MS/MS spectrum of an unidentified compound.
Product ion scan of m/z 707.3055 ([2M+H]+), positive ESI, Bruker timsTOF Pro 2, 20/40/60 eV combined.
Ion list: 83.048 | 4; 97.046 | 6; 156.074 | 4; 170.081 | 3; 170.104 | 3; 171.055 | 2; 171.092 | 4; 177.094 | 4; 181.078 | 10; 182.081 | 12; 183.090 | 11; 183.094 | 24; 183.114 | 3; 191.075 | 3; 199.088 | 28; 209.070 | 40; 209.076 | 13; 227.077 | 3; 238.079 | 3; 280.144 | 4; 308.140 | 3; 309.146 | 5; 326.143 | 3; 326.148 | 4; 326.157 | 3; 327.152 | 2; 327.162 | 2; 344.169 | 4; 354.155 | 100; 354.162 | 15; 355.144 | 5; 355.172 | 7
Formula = C18H19N5O3
Smiles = Cc1c(C(=O)NCC2(O)CCOC2)nnn1-c1cccc2cccnc12
Name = N-[(3-hydroxyoxolan-3-yl)methyl]-5-methyl-1-(quinolin-8-yl)-1H-1,2,3-triazole-4-carboxamide
